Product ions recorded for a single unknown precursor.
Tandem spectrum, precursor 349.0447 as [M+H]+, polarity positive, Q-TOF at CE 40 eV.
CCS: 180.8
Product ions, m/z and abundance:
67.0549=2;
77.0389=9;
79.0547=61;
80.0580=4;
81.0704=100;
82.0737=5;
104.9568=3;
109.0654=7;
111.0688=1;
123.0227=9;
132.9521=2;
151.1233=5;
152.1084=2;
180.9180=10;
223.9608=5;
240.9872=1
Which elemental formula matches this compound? C13H17ClN2O3S2
Substructure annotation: amide, sulfonamide, thiophene, aryl chloride
2D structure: O=C(NCCNS(=O)(=O)c1ccc(Cl)s1)C1CC1C1CC1
